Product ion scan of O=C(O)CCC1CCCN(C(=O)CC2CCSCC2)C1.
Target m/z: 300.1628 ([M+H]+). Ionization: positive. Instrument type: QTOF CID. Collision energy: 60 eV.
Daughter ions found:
Product m/z	norm. int.	Ion
99.026	100	C5H7S+
96.081	88	C6H10N+
115.058	69	C6H11S+
81.070	39	C6H9+
79.054	19	C6H7+
95.086	17	C7H11+
77.038	9	C6H5+
65.039	8	C5H5+
73.010	8	C3H5S+
140.107	7
91.054	7	C7H7+
87.027	5	C4H7S+
117.055	4
67.056	4	C5H7+
101.040	4
